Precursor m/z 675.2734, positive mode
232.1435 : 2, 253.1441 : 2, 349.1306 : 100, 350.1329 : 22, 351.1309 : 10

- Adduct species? [2M+Na]+
- What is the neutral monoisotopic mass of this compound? 326.1413
- Molecular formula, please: C14H22N4O3S
- State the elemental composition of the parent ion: C28H44N8NaO6S2+
- What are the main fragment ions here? 349.1306 C14H22N4NaO3S+
- Give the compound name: N-[(1-{1H,4H,5H,6H-cyclopenta[c]pyrazole-3-carbonyl}piperidin-2-yl)methyl]methanesulfonamide
- Identify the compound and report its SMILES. CS(=O)(=O)NCC1CCCCN1C(=O)c1n[nH]c2c1CCC2
- Which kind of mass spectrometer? Bruker timsTOF Pro 2
- Which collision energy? stepped 20/40/60 eV
- Collision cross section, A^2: 248.5
